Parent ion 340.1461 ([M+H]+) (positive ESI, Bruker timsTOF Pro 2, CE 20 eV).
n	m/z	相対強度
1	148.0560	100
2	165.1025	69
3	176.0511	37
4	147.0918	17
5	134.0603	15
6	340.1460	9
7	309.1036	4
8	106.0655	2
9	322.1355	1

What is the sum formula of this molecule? C19H18FN3O2
Best-matching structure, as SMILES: CNC(=O)Cc1ccccc1NC(=O)Cc1c[nH]c2cc(F)ccc12
